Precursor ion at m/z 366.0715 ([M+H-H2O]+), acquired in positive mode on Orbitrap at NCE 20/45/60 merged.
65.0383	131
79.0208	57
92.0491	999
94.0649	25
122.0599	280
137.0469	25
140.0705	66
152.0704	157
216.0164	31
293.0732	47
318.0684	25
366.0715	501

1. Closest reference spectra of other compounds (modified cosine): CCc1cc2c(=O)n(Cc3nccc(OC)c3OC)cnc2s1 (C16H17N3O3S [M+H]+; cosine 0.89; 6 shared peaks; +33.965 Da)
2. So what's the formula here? C16H15F2N3O4S
3. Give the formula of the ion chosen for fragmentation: C16H14F2N3O3S+
4. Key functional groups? methoxy, benzene ring, pyridine, imidazole
5. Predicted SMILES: COc1ccnc(C[S+]([O-])c2nc3ccc(OC(F)F)cc3[nH]2)c1OC
6. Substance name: pantoprazole
